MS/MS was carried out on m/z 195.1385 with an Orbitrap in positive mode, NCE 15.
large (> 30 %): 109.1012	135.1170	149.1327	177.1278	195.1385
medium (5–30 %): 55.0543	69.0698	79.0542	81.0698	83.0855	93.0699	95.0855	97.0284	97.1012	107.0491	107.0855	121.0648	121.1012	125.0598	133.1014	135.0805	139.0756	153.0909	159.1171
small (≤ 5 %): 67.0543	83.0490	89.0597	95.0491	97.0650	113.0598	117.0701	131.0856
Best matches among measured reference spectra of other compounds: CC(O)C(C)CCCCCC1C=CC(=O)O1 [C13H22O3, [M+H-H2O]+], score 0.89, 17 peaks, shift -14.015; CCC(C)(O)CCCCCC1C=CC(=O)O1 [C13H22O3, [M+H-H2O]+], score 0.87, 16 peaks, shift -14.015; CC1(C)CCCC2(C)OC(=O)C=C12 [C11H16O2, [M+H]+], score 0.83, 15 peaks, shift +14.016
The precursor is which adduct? [M+H-H2O]+
Computed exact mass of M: 212.1412
Which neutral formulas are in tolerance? C12H20O3 (+2.6 ppm)
Which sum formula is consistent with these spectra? C12H20O3
Give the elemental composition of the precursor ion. C12H19O2+
Main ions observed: 177.1278 C12H17O+; 159.1171 C12H15+; 149.1327 C11H17+; 135.1170 C10H15+; 109.1012 C8H13+; 107.0855 C8H11+; 93.0699 C7H9+; 69.0698 C5H9+
Which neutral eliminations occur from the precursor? H2O (water) to 177.1278, H4O2 (two waters) to 159.1171, CH2O2 (formic acid (or H2O + CO)) to 149.1327
Classification: Dihydrofurans / Furanones
SMILES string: CC(C)(O)CCCCCC1C=CC(=O)O1
Name: 5-(6-Methyl-6-hydroxyheptyl)furan-2(5H)-one
